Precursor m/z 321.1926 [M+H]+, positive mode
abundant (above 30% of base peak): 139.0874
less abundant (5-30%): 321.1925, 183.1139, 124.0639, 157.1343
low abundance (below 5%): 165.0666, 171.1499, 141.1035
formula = C16H24N4O3
precursor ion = C16H25N4O3+
fragments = 183.1139 C9H15N2O2+; 165.0666 C8H9N2O2+; 157.1343 C8H17N2O+; 139.0874 C7H11N2O+; 124.0639 C6H8N2O+
smiles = COc1ncc(C)cc1NC(=O)NCC1CCN(C(C)=O)CC1
instrument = Bruker timsTOF Pro 2
collision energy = 20 eV
ccs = 175.9
